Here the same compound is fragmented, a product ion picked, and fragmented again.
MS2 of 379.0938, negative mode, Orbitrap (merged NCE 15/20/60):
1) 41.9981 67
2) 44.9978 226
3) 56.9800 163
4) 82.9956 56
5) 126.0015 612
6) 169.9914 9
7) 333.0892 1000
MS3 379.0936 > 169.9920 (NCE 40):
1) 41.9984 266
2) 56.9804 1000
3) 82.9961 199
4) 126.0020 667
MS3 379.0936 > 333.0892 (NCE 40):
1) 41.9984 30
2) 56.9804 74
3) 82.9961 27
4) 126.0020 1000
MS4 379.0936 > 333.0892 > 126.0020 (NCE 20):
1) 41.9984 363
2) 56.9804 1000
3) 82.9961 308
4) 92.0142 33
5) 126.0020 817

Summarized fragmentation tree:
C15H18F3N2O4S- -(CH2O2)-> C14H16F3N2O2S- -(C9H12F3NO)-> C5H4NOS-
ADDUCT: [M+HCOO]-
FORMULA: C14H17F3N2O2S
SMILES: NC(=O)c1ccc(C(=O)NCC2CCC(C(F)(F)F)CC2)s1
